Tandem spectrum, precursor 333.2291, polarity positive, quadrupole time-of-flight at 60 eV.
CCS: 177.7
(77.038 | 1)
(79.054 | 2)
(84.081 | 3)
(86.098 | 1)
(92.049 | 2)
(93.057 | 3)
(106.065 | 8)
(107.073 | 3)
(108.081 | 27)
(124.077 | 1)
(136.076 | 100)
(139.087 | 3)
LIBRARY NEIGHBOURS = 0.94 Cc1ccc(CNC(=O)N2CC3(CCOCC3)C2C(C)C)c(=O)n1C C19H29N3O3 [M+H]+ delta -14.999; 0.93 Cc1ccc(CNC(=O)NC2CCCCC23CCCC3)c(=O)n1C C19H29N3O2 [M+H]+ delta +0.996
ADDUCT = [M+H]+
FORMULA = C18H28N4O2
PRECURSOR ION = C18H29N4O2+
SMILES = Cc1ccc(CNC(=O)N2CCN(C3CC3)CC(C)C2)c(=O)n1C
